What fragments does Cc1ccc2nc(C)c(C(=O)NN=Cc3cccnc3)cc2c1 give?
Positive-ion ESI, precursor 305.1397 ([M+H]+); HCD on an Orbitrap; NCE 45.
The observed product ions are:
(199.0867,100) C12H11N2O+
(184.0758,63) C12H10NO+
(183.0919,17) C12H11N2+
(171.0919,24) C11H11N2+
(158.0965,40) C11H12N+
(157.0886,63) C11H11N+
(156.0808,72) C11H10N+
(144.0809,32) C10H10N+
